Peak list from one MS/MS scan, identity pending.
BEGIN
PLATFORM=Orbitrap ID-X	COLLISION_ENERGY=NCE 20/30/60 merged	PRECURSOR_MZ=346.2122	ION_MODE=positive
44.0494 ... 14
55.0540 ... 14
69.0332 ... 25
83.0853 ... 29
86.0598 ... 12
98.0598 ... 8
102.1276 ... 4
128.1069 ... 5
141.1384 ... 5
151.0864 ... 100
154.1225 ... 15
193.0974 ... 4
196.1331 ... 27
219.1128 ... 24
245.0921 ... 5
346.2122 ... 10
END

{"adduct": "[M+H]+", "formula": "C19H27N3O3", "smiles": "Cc1cnc2c(c1)N(C(=O)CC(C)NC(=O)C1CCCCC1)CCO2"}
